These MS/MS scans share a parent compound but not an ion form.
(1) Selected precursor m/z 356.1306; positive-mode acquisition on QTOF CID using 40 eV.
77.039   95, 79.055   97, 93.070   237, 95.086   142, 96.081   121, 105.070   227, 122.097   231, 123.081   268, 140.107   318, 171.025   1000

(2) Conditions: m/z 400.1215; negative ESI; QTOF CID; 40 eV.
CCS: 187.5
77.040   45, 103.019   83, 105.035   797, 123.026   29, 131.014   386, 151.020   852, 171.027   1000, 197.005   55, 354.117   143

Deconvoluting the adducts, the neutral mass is 355.1233 from 356.1306 as [M+H]+, 355.1233 from 400.1215 as [M+HCOO]-.
1. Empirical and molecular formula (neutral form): C17H19F2NO5
2. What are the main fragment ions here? from the [M+HCOO]- precursor, 354.117 C17H18F2NO5-; 171.027 C8H5F2O2-; 151.020 C8H4FO2-; 131.014 C8H3O2-; 103.019 C7H3O-
3. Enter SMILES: O=C(Cc1ccc2c(c1)OC(F)(F)O2)NC1CC(O)C12CCOCC2
